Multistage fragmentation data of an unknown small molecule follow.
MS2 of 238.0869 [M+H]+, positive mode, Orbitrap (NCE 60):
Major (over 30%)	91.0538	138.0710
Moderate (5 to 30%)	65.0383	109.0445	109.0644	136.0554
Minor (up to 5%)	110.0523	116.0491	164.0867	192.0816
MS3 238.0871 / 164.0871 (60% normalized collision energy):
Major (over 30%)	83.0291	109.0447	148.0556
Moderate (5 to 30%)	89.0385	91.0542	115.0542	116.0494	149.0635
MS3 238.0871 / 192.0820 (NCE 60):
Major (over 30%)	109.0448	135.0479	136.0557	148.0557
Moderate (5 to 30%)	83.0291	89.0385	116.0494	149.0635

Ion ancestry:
C12H13FNO3+, minus C2H2O3 gives C10H11FN+
C12H13FNO3+, minus CH2O2 gives C11H11FNO+
formula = C12H12FNO3
smiles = Cc1ccc(N2CC(C(=O)O)CC2=O)c(F)c1
